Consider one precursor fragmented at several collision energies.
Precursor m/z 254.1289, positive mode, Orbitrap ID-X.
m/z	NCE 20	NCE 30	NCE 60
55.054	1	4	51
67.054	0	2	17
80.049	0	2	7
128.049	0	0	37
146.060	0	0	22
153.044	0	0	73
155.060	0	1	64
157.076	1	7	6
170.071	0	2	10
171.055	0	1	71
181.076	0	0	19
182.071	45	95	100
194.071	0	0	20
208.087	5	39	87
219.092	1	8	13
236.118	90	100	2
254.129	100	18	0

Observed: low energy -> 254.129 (C15H16N3O+) base peak; high energy -> 182.071 (C11H8N3+) base peak.
Question: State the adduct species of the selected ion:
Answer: [M+H]+
Question: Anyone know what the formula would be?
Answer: C15H15N3O
Question: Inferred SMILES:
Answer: N#Cc1cc2ccccc2nc1N1CCC(O)CC1
